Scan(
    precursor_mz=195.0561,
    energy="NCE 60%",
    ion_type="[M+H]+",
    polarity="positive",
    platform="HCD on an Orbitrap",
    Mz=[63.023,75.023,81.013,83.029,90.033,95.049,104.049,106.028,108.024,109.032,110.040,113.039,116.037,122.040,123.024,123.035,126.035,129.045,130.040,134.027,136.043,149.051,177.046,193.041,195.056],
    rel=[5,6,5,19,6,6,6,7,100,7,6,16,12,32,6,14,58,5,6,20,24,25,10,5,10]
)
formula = C9H7FN2O2
smiles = Cn1ncc2ccc(F)c(C(=O)O)c21
